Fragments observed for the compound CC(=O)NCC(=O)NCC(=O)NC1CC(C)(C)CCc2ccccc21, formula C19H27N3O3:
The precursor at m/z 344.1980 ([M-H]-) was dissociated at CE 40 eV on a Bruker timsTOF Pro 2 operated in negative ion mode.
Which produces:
302.186:61 (C17H24N3O2-)
245.166:100 (C15H21N2O-)
172.073:4 (C6H10N3O3-)
154.062:15 (C6H8N3O2-)
130.062:66 (C4H8N3O2-)
129.067:5 (C5H9N2O2-)
112.051:16 (C4H6N3O-)
98.025:7 (C4H4NO2-)
87.057:6 (C3H7N2O-)
73.042:30 (C2H5N2O-)
